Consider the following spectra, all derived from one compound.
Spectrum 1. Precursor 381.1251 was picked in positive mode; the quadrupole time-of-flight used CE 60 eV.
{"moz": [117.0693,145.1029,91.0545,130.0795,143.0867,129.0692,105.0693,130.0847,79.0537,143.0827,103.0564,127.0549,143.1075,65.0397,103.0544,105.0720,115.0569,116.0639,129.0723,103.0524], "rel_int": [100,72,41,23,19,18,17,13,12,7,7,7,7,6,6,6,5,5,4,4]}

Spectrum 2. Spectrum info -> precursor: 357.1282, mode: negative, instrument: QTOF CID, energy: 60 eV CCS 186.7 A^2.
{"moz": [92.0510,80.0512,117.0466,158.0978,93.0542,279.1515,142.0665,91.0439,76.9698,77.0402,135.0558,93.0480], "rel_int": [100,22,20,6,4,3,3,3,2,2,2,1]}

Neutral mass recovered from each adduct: 358.1359 from 381.1251 as [M+Na]+; 358.1355 from 357.1282 as [M-H]-.
What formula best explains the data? C19H22N2O3S. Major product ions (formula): from the [M-H]- precursor, 279.1515 C18H19N2O-, 158.0978 C11H12N-, 117.0466 C7H5N2-, 92.0510 C6H6N-. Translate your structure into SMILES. CC1(C)CC(NC(=O)c2ccccc2NS(C)(=O)=O)c2ccccc21. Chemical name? N-(3,3-dimethyl-2,3-dihydro-1H-inden-1-yl)-2-methanesulfonamidobenzamide.
